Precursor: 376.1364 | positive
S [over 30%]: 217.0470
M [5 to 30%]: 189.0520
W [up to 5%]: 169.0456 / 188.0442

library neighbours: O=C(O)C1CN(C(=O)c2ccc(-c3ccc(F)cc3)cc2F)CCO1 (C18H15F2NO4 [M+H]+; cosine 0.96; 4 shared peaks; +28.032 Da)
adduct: [M+H]+
formula: C20H19F2NO4
fragments: 217.0470 C13H7F2O+; 189.0520 C12H7F2+; 188.0442 C12H6F2+
rdbe: 11
smiles: c1cc(-c2ccc(C(=O)N(CC(=O)O)C3CCOCC3)c(F)c2)ccc1F
instrument: Bruker timsTOF Pro 2
collision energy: 40 eV
ccs: 187.8
